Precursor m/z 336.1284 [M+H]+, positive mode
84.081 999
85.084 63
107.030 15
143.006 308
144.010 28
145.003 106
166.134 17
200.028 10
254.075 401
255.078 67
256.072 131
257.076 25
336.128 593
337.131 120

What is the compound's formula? C17H19ClFN3O. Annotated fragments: 254.075 C13H14ClFNO+; 143.006 C7H5ClF+; 84.081 C5H10N+. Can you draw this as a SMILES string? C1CCN(C(=O)Cc2c(F)cccc2Cl)CC1n1cc(C)cn1. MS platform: Bruker timsTOF Pro 2. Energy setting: stepped 20/40/60 eV. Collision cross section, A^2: 172.1.
